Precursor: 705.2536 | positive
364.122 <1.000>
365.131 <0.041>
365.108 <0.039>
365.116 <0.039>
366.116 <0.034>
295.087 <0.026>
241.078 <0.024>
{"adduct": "[2M+Na]+", "formula": "C17H19N5OS", "rdbe": "11", "smiles": "c1ncn(CCC(=O)N2CCCC(c3nc4ccccc4s3)C2)n1", "name": "1-[3-(1,3-benzothiazol-2-yl)piperidin-1-yl]-3-(1H-1,2,4-triazol-1-yl)propan-1-one", "instrument": "Bruker timsTOF Pro 2", "collision_energy": "60 eV", "ccs": "245.9"}
